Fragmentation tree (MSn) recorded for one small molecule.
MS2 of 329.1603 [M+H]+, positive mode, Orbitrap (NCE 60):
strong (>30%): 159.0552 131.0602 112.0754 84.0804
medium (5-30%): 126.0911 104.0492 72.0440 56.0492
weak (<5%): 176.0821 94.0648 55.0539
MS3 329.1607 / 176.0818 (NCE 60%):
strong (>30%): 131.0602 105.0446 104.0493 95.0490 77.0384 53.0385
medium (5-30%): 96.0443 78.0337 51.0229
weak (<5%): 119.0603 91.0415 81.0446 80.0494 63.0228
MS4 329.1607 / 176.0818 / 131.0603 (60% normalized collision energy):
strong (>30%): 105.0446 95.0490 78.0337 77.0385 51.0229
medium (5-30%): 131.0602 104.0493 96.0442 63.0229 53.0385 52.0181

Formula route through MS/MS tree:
C17H21N4O3+, minus C8H11NO2 gives C9H10N3O+, minus CH3NO gives C8H7N2+
Q: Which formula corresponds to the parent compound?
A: C17H20N4O3
Q: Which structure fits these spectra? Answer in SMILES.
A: c1(-c2nccnc2CNC(=O)C2CCN(C(C)=O)CC2)ccco1
